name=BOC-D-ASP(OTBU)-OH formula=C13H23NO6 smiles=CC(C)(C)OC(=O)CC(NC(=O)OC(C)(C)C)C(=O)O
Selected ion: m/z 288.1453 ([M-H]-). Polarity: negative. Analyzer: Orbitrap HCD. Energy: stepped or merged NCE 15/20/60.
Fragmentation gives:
+++ [above 30% of base peak]: 96.992 [C4HO3-]	171.065
++ [5-30%]: 41.998 [CNO-]	71.013 [C3H3O2-]	214.071 [C9H12NO5-]
+ [below 5%]: 73.065 [C4H9O-]
